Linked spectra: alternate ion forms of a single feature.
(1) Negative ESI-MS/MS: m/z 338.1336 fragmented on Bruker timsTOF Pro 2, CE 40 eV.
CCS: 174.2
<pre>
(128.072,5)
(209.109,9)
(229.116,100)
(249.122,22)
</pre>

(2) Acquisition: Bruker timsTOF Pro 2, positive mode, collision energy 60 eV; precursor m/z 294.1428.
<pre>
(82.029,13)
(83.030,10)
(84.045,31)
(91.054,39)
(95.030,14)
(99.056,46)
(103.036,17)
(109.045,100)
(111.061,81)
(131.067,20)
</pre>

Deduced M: 293.1354 from 338.1336 as [M+HCOO]-; 293.1355 from 294.1428 as [M+H]+.
What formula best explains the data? C12H18F3N3O2
Identify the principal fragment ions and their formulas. from the [M+H]+ precursor, 131.067 C7H9F2+, 109.045 C7H6F+, 103.036 C5H5F2+, 99.056 C4H7N2O+, 84.045 C4H6NO+
Molecular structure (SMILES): NC(=O)NC1(C(=O)NC2CCC(C(F)(F)F)CC2)CC1
